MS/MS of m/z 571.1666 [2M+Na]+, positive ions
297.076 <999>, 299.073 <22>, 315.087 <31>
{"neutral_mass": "274.0873", "formula": "C15H15ClN2O", "precursor_ion": "C30H30Cl2N4NaO2+", "instrument": "Bruker timsTOF Pro 2", "collision_energy": "20 eV", "ccs": "268.3"}
